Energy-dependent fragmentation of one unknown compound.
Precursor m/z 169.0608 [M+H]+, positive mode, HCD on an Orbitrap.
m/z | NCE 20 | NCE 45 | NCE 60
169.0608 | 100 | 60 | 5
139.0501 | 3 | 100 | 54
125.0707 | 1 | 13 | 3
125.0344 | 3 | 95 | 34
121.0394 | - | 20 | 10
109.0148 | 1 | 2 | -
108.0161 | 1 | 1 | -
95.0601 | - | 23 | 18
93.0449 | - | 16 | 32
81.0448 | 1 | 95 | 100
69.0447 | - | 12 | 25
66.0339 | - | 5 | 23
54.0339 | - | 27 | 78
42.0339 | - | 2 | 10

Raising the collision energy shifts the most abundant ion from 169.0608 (C7H9N2O3+) to 81.0448 (C4H5N2+).
- Main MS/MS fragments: 139.0501 C6H7N2O2+, 125.0707 C6H9N2O+, 125.0344 C5H5N2O2+, 121.0394 C6H5N2O+, 95.0601 C5H7N2+, 93.0449 C5H5N2+, 81.0448 C4H5N2+, 69.0447 C3H5N2+
- Identify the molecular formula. C7H8N2O3
- Identify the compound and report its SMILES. O=C(O)c1cnc2n1CCOC2
